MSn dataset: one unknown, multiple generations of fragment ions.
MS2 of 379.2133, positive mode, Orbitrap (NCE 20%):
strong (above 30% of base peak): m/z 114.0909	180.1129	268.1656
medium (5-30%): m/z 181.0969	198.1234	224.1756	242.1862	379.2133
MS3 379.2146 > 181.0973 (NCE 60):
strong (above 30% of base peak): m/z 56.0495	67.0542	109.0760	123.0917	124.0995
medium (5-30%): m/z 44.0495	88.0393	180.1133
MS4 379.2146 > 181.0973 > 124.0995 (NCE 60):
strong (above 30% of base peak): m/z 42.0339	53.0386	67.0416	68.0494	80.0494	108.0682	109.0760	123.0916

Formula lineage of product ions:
C19H28FN4O3+ -(C10H15FN2O)-> C9H13N2O2+ -(C2HO2)-> C7H12N2+
{"adduct": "[M+H]+", "formula": "C19H27FN4O3", "smiles": "CC(C)C(=O)NCCNC(=O)C1CCCN(C(=O)Nc2ccccc2F)C1"}
